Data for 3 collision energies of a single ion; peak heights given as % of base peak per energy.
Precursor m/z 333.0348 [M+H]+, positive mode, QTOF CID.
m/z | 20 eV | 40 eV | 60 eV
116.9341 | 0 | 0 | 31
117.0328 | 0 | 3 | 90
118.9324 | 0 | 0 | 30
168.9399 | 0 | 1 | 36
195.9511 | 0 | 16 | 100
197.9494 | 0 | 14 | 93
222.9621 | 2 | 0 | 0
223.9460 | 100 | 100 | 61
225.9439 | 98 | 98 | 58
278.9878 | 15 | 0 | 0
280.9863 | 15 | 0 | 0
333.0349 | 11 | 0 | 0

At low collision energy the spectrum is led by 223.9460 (C7H3BrN3O+); at high energy, 195.9511 (C6H3BrN3+) takes over.
Give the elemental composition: C14H13BrN4O
Annotation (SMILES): C#CCN(CC1CC1)C(=O)c1cnn2cc(Br)cnc12
